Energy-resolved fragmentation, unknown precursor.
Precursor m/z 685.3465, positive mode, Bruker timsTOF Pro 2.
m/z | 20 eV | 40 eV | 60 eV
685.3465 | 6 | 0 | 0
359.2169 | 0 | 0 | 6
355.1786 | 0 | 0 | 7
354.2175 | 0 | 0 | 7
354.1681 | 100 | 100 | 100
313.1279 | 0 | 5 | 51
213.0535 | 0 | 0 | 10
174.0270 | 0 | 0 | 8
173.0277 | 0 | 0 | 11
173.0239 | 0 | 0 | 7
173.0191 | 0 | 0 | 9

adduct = [2M+Na]+
fragments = 354.1681 C19H25NNaO4+, 213.0535 C13H9O3+
formula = C19H25NO4
smiles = C=CCOc1ccc(C(=O)N2CCOC(C3CCC3)C2)cc1OC
name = 2-cyclobutyl-4-[3-methoxy-4-(prop-2-en-1-yloxy)benzoyl]morpholine
